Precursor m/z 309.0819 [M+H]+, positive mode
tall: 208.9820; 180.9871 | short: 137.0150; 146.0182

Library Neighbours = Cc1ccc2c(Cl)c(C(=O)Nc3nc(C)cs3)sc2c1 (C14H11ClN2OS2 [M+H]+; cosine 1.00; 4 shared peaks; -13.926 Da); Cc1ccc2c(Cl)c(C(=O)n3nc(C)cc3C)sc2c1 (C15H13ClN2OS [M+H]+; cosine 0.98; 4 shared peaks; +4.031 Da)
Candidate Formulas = C15H17ClN2OS (-1.3 ppm), C8H16F4N4S2 (-2.0 ppm), C11H15F2N2O4P (+2.8 ppm), C10H20ClF2O4P (-3.1 ppm); 33 CHNOPSFCl formulas within 5 ppm
Formula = C15H17ClN2OS
Smiles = Cc1ccc2c(Cl)c(C(=O)N3CCN(C)CC3)sc2c1
Instrument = Orbitrap ID-X
Collision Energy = 60% (normalized)
